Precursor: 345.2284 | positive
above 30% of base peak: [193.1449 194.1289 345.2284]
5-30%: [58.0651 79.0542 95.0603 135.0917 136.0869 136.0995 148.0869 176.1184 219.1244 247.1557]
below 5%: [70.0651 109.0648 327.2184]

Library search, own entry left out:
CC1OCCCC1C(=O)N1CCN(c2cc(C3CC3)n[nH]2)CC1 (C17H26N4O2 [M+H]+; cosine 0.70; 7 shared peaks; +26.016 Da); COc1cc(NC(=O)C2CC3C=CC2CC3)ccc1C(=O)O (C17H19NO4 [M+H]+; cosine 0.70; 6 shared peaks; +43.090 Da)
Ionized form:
[M+H]+
State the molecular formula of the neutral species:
C19H28N4O2
Main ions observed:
219.1244 C11H15N4O+; 193.1449 C10H17N4+; 176.1184 C10H14N3+; 136.0995 C8H12N2+; 136.0869 C7H10N3+; 135.0917 C8H11N2+; 95.0603 C5H7N2+; 79.0542 C6H7+
Q: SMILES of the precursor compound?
CN1CCN(c2ccnc(NC(=O)C3CC3C3CCOCC3)c2)CC1
Annotated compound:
rac-(1R,2S)-N-[4-(4-methylpiperazin-1-yl)pyridin-2-yl]-2-(oxan-4-yl)cyclopropane-1-carboxamide
Instrument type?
Orbitrap ID-X
Which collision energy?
stepped or merged NCE 20/45/60
